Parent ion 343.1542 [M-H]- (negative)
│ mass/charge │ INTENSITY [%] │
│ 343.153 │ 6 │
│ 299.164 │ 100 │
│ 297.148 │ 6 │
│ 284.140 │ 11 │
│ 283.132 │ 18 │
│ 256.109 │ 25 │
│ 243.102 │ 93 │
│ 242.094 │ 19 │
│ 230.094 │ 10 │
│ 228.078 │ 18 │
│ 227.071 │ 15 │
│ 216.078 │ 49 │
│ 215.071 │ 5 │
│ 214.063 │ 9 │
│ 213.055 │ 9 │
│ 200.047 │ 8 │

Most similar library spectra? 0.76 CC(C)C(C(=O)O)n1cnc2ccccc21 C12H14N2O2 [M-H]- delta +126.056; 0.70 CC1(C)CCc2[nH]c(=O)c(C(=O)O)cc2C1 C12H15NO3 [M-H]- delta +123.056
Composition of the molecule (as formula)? C20H24O5
What's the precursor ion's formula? C20H23O5-
Peak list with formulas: 299.164 C19H23O3-; 256.109 C16H16O3-; 243.102 C15H15O3-; 242.094 C15H14O3-; 216.078 C13H12O3-
Predicted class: Terpene lactones
Detected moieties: lactone, ketone, phenol, benzene ring
Structure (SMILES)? CC(C)c1cc2c(c(O)c1O)C13CCCC(C)(C)C1C(OC3=O)C2=O
What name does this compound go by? Galdosol
Where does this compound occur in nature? Salvia canariensis, Salvia officinalis, Salvia mellifera and others
Instrument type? Orbitrap ID-X
Collision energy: 60% (normalized)
